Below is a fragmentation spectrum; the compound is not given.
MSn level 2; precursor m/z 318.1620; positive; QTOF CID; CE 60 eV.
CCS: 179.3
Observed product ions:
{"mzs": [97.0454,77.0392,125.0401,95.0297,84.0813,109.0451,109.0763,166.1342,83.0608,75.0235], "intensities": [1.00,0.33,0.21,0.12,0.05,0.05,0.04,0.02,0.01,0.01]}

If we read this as [M+H]+, the neutral should be 318.1620 - 1.0073 = 317.1547 Da.
Elemental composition C17H20FN3O2 (+2.4 ppm, RDBE 9), picked from 31 formulas within 10 ppm.
Assign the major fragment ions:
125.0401 C7H6FO+, loss of C10H15N3O
109.0763 C6H9N2+, loss of C11H12FNO2
109.0451 C7H6F+, loss of C10H15N3O2; fluorobenzyl
97.0454 C6H6F+, loss of C11H15N3O2
95.0297 C6H4F+, loss of C11H17N3O2
84.0813 C5H10N+, loss of C12H11FN2O2; tetrahydropyridinium (piperidine type)
Substructures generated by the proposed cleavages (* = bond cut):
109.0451 *C(*)c1ccc(F)cc1
97.0454 *c1ccc(F)cc1
95.0297 *c1ccc(F)cc1
84.0813 *C1CCN(*)CC1
Answer: C17H20FN3O2, Cn1nccc1C1CCN(C(C(=O)O)c2ccc(F)cc2)CC1
